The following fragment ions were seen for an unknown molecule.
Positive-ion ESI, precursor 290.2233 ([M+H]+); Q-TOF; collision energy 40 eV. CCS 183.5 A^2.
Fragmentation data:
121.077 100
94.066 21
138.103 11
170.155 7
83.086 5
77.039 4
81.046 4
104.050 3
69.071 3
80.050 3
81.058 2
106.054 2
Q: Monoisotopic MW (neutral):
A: 289.2154
Q: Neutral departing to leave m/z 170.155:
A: C7H8N2
Q: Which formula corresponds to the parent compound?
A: C17H27N3O
Q: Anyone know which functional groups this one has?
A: amide; pyrazole
Q: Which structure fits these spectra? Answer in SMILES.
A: CC(C)C1CCC(C(=O)NC2CCc3[nH]ncc3C2)CC1
Q: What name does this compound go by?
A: (1r,4r)-4-(propan-2-yl)-N-(4,5,6,7-tetrahydro-1H-indazol-5-yl)cyclohexane-1-carboxamide
